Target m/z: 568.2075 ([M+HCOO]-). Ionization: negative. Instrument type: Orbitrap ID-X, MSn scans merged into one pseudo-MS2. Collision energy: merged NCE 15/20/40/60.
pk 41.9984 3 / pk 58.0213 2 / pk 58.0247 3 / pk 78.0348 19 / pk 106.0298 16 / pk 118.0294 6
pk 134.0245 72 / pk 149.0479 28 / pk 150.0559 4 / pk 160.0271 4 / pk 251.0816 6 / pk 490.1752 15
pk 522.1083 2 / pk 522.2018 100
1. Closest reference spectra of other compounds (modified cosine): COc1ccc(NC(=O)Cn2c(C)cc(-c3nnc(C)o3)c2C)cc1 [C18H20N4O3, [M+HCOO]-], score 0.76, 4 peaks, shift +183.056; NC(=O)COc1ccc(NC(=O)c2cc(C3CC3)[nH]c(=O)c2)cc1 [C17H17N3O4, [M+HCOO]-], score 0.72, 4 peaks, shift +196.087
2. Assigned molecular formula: C31H29N3O5
3. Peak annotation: 522.2018 C31H28N3O5-, 149.0479 C8H7NO2-, 134.0245 C7H4NO2-
4. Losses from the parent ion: CH2O2 (formic acid from the adduct) to 522.2018
5. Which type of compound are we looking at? Benzodiazines
6. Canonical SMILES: O(C)c1ccc(C2Nc3cccc(O)c3C(=O)N2Cc2ccccc2)cc1COc1ccc(NC(C)=O)cc1
